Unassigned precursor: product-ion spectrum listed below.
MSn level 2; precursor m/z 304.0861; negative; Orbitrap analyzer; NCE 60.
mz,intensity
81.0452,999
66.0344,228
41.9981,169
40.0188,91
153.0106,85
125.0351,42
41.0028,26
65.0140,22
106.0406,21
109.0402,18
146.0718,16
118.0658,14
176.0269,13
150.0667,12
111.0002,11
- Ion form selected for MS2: [M-H]-
- What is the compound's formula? C15H16ClN3O2
- Connectivity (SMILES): Cc1cc(C(=O)N2CCOC(c3ccc(Cl)cc3)C2)n[nH]1
